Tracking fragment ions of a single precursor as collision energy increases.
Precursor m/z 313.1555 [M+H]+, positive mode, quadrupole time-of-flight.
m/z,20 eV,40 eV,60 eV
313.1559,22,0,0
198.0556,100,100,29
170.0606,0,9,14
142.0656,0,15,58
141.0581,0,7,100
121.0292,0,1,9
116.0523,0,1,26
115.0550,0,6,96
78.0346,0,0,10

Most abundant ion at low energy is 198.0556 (C12H8NO2+); at high energy it is 141.0581 (C10H7N+).
FRAGMENTS: 198.0556 C12H8NO2+, 170.0606 C11H8NO+, 142.0656 C10H8N+, 141.0581 C10H7N+
FORMULA: C18H20N2O3
SMILES: c1ccncc1Oc1ccc(C(=O)N2CCC(OCC)C2)cc1
